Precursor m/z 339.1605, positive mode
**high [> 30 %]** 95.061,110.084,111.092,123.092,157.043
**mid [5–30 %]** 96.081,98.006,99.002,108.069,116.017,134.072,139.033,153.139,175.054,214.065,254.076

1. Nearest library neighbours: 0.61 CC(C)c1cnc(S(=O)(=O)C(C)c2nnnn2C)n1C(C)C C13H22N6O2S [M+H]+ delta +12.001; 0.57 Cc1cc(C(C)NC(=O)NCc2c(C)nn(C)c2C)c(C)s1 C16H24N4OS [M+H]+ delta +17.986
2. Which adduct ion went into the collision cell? [M+H]+
3. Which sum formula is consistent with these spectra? C14H22N6O2S
4. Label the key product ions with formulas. 157.043 C6H9N2OS+; 153.139 C9H17N2+; 139.033 C6H7N2S+; 111.092 C6H11N2+; 110.084 C6H10N2+
5. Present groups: sulfone, imidazole
6. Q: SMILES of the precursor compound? CC(C)c1cnc(S(=O)(=O)Cc2nnnn2C2CC2)n1C(C)C
7. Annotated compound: 5-({[1,5-bis(propan-2-yl)-1H-imidazol-2-yl]sulfonyl}methyl)-1-cyclopropyl-1H-1,2,3,4-tetrazole
8. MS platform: Bruker timsTOF Pro 2
9. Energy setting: 40 eV
10. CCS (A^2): 178.3
